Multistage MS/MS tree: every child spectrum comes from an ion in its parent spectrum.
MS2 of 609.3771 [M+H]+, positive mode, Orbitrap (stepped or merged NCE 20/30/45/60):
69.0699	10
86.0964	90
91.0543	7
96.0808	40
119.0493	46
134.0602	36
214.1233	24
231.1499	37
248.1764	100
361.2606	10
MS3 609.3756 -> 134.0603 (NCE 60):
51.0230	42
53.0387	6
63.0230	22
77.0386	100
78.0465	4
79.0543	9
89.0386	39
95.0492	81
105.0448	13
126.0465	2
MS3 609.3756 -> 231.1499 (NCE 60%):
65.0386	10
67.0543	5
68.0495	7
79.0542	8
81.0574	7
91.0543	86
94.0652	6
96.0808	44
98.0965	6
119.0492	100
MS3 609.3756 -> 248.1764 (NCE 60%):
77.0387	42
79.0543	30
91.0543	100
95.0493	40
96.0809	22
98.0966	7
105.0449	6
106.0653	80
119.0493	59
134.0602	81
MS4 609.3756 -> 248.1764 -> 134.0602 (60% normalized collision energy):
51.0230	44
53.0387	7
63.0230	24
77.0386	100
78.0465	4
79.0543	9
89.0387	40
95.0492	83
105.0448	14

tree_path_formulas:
C33H49N6O5+ -(C25H41N5O4)-> C8H8NO+
C33H49N6O5+ -(C19H30N4O4)-> C14H19N2O+
C33H49N6O5+ -(C19H27N3O4)-> C14H22N3O+ -(C6H14N2)-> C8H8NO+
Candidate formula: C33H48N6O5
Proposed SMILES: CCC(C)C(NC(=O)C(CC1CCCCC1)NC(=O)c1ccno1)C(=O)NCc1cccc(C(=O)N2CCC(CN)CC2)c1
